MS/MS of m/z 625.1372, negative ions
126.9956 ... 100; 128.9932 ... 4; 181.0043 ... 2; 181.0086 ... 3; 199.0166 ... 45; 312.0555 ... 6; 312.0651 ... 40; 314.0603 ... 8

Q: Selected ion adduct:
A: [2M-H]-
Q: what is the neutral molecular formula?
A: C14H16ClNO5
Q: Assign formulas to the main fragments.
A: 312.0651 C14H15ClNO5-; 126.9956 C6H4ClO-
Q: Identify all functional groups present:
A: carboxylic acid; amide; benzene ring; morpholine; aryl chloride
Q: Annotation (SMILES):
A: CC(Oc1ccccc1Cl)C(=O)N1CCOCC1C(=O)O
Q: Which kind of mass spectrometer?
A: Bruker timsTOF Pro 2
Q: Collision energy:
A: 40 eV
Q: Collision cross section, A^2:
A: 236.9
